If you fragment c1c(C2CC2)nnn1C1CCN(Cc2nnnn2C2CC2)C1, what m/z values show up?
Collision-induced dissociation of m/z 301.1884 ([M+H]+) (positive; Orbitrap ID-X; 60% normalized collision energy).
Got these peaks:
mz,intensity,formula
42.0337,104,C2H4N+
55.0540,101,C4H7+
67.0539,60,C5H7+
80.0491,59,C5H6N+
82.0648,999,C5H8N+
83.0726,67,C5H9N+
84.0804,226,C5H10N+
135.0914,84,C8H11N2+
